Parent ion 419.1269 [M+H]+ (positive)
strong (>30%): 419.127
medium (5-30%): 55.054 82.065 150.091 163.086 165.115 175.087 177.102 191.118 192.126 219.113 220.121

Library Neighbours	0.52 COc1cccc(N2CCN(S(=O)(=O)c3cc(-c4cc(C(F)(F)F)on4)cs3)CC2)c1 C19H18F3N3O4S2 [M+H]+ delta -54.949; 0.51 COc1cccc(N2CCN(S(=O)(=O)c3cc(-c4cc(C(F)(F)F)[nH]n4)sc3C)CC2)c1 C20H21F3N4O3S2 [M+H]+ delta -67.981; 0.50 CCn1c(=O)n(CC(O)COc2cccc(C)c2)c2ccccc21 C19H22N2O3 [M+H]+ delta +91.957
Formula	C20H22N2O6S
Precursor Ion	C20H23N2O6S+
Groups	lactam, methoxy, aniline nitrogen, sulfonamide, benzene ring
Smiles	c1cc(S(=O)(=O)Nc2ccc(N3CCCCC3=O)c(OC)c2)cc2c1OCCO2
Instrument	Orbitrap ID-X, MSn scans merged into one pseudo-MS2
Collision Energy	NCE 20/40/45/60 merged
